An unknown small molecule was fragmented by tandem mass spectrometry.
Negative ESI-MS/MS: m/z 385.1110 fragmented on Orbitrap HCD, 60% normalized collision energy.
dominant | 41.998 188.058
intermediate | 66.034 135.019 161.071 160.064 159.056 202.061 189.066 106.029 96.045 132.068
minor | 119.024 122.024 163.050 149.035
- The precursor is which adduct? [M-H]-
- Give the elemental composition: C19H16F2N4O3
- Annotated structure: O=C(Cn1cc(-c2nc(C3CC3)no2)ccc1=O)NCc1ccc(F)cc1F
